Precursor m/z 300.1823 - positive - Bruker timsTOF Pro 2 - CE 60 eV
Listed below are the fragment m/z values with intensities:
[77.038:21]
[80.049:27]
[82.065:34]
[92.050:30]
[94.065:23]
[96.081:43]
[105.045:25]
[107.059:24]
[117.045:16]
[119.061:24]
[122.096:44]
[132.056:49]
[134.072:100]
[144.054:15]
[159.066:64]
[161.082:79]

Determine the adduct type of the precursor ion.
[M+H]+
Propose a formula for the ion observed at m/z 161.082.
C8H9N4+
What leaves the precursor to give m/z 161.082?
C8H13NO
Formula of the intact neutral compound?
C16H21N5O
Anyone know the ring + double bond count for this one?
9
Which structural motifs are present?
amide; secondary amine; benzene ring; piperidine
Structure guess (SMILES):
O=C(CCC1CCNCC1)Nc1ccc(-c2ncn[nH]2)cc1
